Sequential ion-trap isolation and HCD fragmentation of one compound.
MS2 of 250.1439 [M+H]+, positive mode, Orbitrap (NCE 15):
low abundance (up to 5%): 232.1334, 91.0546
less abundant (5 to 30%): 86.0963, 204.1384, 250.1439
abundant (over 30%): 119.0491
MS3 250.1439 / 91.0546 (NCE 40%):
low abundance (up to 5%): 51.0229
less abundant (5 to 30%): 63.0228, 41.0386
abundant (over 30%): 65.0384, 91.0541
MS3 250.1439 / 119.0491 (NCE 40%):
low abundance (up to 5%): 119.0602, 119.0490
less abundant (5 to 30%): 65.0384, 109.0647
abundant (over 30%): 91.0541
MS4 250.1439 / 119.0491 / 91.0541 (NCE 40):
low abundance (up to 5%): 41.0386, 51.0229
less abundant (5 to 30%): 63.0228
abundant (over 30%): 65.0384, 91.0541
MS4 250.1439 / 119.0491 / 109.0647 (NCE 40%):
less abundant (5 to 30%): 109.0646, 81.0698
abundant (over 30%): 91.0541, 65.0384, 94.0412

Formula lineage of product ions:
C14H20NO3+, minus C7H13NO3 gives C7H7+
C14H20NO3+, minus C6H13NO2 gives C8H7O+, minus CO gives C7H7+
Question: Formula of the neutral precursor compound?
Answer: C14H19NO3
Question: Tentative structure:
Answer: Cc1cccc(C(=O)NC(CC(C)C)C(=O)O)c1
